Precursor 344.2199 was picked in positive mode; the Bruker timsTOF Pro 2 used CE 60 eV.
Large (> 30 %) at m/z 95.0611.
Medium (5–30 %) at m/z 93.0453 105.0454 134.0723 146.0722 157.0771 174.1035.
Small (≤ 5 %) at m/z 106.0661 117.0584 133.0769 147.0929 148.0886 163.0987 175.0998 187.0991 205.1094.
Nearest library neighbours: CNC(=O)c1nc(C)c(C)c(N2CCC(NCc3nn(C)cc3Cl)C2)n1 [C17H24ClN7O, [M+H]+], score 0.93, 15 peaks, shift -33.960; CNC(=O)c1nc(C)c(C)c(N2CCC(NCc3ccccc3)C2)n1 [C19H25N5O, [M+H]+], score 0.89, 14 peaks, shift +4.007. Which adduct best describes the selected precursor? [M+H]+. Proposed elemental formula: C17H25N7O. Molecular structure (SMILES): CNC(=O)c1nc(C)c(C)c(N2CCC(NCc3ccn(C)n3)C2)n1.
